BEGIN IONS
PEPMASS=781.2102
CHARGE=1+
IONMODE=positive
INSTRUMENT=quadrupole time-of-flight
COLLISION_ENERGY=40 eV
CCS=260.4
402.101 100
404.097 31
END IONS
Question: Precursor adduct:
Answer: [2M+Na]+
Question: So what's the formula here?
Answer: C18H19ClFN3O3
Question: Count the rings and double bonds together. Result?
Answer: 10
